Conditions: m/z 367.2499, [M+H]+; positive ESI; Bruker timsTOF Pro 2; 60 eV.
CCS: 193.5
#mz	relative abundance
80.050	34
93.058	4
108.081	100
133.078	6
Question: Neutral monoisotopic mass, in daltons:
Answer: 366.2420
Question: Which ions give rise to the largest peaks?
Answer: 133.078 C8H9N2+, 108.081 C7H10N+, 80.050 C5H6N+
Question: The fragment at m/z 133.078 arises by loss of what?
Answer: C14H22N2O
Question: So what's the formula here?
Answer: C22H30N4O
Question: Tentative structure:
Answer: CCn1ccc(CN(C)C(=O)C2C3CCC2(c2ccnn2C2CCC2)C3)c1
Question: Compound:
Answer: 1-(1-cyclobutyl-1H-pyrazol-5-yl)-N-[(1-ethyl-1H-pyrrol-3-yl)methyl]-N-methylbicyclo[2.1.1]hexane-5-carboxamide
